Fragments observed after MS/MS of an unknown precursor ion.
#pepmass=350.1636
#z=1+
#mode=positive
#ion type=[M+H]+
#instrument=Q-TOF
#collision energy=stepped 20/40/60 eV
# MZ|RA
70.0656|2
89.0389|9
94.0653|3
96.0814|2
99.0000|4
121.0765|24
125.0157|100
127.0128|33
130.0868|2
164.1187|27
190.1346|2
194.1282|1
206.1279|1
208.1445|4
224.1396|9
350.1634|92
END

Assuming [M+H]+, subtracting the adduct gives 350.1636 - 1.0073 = 349.1563 Da for the neutral.
Accurate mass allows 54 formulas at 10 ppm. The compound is C18H24ClN3O2 (+1.8 ppm, 8 rings plus double bonds).
Subformula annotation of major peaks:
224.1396 C11H18N3O2+, loss of C7H7Cl
208.1445 C11H18N3O+, loss of C7H7ClO
164.1187 C9H14N3+, loss of C9H11ClO2
125.0157 C7H6Cl+, loss of C11H19N3O2; chlorobenzyl
121.0765 C7H9N2+, loss of C11H16ClNO2
89.0389 C7H5+, loss of C11H20ClN3O2
With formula C18H24ClN3O2, the structure that explains the spectrum is OC(COCc1ccc(Cl)cc1)CN1CCC(c2ccn[nH]2)CC1.
